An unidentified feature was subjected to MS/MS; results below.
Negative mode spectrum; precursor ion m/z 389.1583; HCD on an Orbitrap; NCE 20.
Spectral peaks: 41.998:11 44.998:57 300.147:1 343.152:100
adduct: [M+HCOO]-
precursor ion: C17H21N6O5-
neutral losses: CH2O2 (formic acid from the adduct) to 343.152
formula: C16H20N6O3
groups: amide; tertiary amine; pyridine; morpholine; pyrazole
smiles: NC(=O)c1ccc(C(=O)Nc2cnn(CCN3CCOCC3)c2)nc1
